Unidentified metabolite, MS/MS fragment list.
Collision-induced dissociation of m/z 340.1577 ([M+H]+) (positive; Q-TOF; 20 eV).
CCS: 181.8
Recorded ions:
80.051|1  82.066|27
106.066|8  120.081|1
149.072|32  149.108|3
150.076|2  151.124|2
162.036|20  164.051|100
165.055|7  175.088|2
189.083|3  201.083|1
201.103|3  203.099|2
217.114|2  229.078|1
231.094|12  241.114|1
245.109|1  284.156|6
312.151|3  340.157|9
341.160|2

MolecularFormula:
C18H18FN5O
Predicted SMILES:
O=C(c1cn(-c2ccc(F)cc2)nn1)N1CCC(n2cccc2)CC1
